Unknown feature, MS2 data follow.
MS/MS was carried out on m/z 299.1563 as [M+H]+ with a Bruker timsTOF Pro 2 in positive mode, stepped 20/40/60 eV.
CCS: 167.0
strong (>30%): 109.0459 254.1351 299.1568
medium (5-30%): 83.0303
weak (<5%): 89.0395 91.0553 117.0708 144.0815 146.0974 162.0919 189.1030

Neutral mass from [M+H]+: 299.1563 - 1.0073 = 298.1490 Da.
Taking C18H19FN2O from the 26 candidates at 10 ppm (+3.0 ppm error, RDBE 10).
Assigned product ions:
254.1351 C17H17FN+, loss of formamide (or NH3 + CO) (CH3NO)
109.0459 C7H6F+, loss of C11H14N2O; fluorobenzyl
Interpreted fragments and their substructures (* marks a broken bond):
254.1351 *C1(c2ccccc2)CCN(Cc2ccccc2F)C1
109.0459 *Cc1ccccc1F
Best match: NC(=O)C1(c2ccccc2)CCN(Cc2ccccc2F)C1 [C18H19FN2O]
